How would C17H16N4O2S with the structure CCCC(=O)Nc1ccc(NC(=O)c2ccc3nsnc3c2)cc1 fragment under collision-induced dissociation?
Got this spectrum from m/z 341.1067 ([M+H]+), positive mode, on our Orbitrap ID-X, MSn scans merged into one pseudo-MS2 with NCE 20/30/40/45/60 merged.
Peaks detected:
-----
53.0385,9 C4H5+
64.0181,21
71.0489,5 C4H7O+
76.0181,14
78.0337,4
80.0493,18
83.9902,3
103.0290,45 C6H3N2+
105.0446,5 C6H5N2+
107.0602,29 C6H7N2+
107.9902,20
108.0680,3 C6H8N2+
135.0011,60 C6H3N2S+
137.0167,22 C6H5N2S+
153.0116,8
162.9960,100 C7H3N2OS+
163.0072,14
271.0650,70 C13H11N4OS+
323.0961,4 C17H15N4OS+
341.1065,85 C17H17N4O2S+
-----
